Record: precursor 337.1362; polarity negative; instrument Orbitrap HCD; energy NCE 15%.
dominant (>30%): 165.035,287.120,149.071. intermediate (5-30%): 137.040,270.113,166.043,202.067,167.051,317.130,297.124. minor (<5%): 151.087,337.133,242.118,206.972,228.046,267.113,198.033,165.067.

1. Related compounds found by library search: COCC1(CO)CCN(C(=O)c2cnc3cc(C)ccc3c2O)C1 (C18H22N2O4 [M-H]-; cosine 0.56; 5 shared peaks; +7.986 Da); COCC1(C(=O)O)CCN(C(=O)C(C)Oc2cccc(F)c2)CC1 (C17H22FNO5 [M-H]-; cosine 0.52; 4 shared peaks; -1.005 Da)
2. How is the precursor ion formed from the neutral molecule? [M-H]-
3. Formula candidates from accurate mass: C14H24ClF5O (-0.3 ppm), C17H20F2N2O3 (-2.1 ppm), C8H22F3N6O3P (-2.5 ppm), C19H24ClFO2 (-4.2 ppm); 28 CHNOPSFCl formulas within 5 ppm
4. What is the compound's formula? C17H20F2N2O3
5. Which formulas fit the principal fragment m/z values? 317.130 C17H18FN2O3-, 297.124 C17H17N2O3-, 287.120 C16H16FN2O2-, 151.087 C8H11N2O-, 149.071 C8H9N2O-
6. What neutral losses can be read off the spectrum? FH (hydrogen fluoride) to 317.130
7. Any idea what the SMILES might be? CC(C)N1C(=O)CCC1C(=O)NC1(c2c(F)cccc2F)COC1
